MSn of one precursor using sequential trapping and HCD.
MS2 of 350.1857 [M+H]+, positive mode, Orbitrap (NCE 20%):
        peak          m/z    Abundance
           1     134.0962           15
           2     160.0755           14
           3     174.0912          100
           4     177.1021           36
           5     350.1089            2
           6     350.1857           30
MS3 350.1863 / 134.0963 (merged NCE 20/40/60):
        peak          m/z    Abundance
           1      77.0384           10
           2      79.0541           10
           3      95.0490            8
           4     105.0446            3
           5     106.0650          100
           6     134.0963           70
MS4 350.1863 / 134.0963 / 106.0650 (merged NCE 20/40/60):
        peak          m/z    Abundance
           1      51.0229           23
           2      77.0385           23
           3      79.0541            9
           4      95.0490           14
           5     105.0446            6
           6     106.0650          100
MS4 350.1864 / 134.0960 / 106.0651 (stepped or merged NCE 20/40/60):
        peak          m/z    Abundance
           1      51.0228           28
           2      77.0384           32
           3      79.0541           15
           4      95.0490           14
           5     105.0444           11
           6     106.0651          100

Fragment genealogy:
C21H24N3O2+, minus C12H12N2O2 gives C9H12N+, minus C2H4 gives C7H8N+
C21H24N3O2+, minus C12H12N2O2 gives C9H12N+, minus C2H4 gives C7H8N+
1. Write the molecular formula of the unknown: C21H23N3O2
2. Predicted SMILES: c1cccc2c1CCCN2C(=O)NC1CC(=O)N(c2ccc(C)cc2)C1
